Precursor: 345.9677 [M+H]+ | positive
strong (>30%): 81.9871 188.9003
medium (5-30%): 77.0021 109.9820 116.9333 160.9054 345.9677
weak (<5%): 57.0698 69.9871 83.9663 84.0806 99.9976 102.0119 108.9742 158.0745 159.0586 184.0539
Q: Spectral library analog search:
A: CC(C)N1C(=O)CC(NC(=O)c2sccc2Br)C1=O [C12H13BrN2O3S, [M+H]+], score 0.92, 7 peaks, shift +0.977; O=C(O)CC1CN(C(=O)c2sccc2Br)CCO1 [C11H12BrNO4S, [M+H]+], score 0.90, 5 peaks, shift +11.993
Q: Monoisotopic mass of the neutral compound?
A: 344.9605
Q: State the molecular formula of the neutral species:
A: C11H12BrN3OS2
Q: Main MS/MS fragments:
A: 188.9003 C5H2BrOS+; 109.9820 C5H2OS+; 81.9871 C4H2S+
Q: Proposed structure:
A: n1nc(NC(=O)c2sccc2Br)sc1C(C)(C)C
Q: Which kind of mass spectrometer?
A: Orbitrap ID-X, MSn scans merged into one pseudo-MS2
Q: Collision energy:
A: merged NCE 20/40/45/60
